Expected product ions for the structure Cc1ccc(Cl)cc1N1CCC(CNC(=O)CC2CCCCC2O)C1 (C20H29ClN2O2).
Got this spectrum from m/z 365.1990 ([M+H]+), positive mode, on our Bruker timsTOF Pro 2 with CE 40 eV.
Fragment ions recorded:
347.1892 14 C20H28ClN2O+
251.0945 12 C13H16ClN2O+
225.1163 60 C12H18ClN2+
223.0996 4 C12H16ClN2+
208.0895 100 C12H15ClN+
206.0738 21 C12H13ClN+
194.0735 17 C11H13ClN+
180.0586 4 C10H11ClN+
166.0419 2 C9H9ClN+
154.0424 15 C8H9ClN+
125.0969 10 C8H13O+
123.0810 8 C8H11O+
109.1016 4 C8H13+
107.0861 6 C8H11+
95.0864 32 C7H11+
93.0708 2 C7H9+
81.0707 23 C6H9+
79.0548 5 C6H7+
Collision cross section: 189.6
